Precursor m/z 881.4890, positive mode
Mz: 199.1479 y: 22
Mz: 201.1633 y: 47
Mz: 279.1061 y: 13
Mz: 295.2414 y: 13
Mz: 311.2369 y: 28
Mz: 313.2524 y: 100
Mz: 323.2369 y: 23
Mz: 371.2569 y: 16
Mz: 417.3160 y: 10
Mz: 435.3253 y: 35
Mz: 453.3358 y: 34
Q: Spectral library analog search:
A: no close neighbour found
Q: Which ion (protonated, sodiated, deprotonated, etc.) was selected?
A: [M+H-H2O]+
Q: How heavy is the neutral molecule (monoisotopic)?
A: 898.4926
Q: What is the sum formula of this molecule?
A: C46H74O17
Q: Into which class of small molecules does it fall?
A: Steroids and steroid derivatives
Q: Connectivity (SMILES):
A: CC(C)=CC1CC(O)(C2CCC3(C)C2CCC2C4(C=O)CCC(OC5OCC(O)C(OC6OCC(O)C(O)C6O)C5OC5OC(C)C(O)C(O)C5O)C(C)(C)C4CCC23C)C(O)O1
Q: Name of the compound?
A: Gypenoside A
Q: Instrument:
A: Orbitrap ID-X
Q: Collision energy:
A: NCE 20
